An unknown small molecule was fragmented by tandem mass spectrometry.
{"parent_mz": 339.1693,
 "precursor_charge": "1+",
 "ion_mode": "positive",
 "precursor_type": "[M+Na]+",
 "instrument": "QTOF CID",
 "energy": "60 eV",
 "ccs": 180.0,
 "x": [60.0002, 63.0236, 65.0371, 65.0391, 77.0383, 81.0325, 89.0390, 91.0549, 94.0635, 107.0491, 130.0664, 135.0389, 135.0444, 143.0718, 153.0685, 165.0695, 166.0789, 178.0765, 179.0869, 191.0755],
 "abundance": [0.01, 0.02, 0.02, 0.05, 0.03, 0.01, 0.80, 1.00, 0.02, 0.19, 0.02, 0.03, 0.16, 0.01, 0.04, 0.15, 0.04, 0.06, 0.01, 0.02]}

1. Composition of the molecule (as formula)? C18H24N2O3
2. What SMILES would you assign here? NC(=O)CC1(O)CCCN(C(=O)c2cccc3c2CCCC3)C1
